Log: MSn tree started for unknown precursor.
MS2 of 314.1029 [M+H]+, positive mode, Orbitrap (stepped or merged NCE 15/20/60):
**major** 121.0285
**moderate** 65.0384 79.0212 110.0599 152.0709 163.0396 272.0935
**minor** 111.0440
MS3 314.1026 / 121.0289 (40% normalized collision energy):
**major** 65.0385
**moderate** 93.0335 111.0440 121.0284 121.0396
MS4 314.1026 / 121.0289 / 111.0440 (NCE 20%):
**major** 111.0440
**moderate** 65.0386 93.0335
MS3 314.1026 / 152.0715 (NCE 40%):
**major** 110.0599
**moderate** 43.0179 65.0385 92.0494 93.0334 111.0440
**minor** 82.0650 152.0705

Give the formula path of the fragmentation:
C17H16NO5+, minus C10H11NO3 gives C7H5O2+
C17H16NO5+, minus C9H6O3 gives C8H10NO2+
formula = C17H15NO5
name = Parcetasal
smiles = CC(=O)Nc1ccc(OC2(C)OC(=O)c3ccccc3O2)cc1
